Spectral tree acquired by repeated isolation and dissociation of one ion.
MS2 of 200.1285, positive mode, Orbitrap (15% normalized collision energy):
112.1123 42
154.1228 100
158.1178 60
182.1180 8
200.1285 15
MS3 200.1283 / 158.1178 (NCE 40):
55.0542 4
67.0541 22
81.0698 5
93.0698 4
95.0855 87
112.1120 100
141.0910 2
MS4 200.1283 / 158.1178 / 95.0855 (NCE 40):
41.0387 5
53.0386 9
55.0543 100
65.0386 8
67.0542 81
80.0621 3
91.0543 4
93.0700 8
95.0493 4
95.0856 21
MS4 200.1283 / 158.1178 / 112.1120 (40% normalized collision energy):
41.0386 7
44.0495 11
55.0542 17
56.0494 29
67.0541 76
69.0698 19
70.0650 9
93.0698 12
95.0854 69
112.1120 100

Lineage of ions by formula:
C10H18NO3+, minus C2H2O gives C8H16NO2+, minus CH5NO2 gives C7H11+
C10H18NO3+, minus C2H2O gives C8H16NO2+, minus CH2O2 gives C7H14N+
1. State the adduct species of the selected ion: [M+H]+
2. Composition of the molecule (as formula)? C10H17NO3
3. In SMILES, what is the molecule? C(C)(=O)NC1(C(=O)O)CCCCCC1
